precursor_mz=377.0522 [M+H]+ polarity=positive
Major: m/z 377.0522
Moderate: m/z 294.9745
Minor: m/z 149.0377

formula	C14H21BrN2O3S
fragments	294.9745 C8H12BrN2O3S+; 149.0377 C4H9N2O2S+
smiles	C1CCCC(N2CCN(S(=O)(=O)c3ccc(Br)o3)CC2)C1
instrument	Orbitrap ID-X
collision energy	NCE 15
